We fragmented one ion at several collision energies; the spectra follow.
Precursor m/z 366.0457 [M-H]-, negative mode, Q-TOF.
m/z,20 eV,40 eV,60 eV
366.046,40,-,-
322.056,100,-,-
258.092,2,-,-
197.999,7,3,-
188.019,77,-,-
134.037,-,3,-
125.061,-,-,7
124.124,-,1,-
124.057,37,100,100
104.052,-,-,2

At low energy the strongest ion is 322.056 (C15H13FNO4S-), but at high energy 124.057 (C7H7FN-) outgrows it.
{"formula": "C16H14FNO6S", "smiles": "Cc1ccc(F)cc1NS(=O)(=O)c1cc2c(c(C(=O)O)c1)OCCO2"}
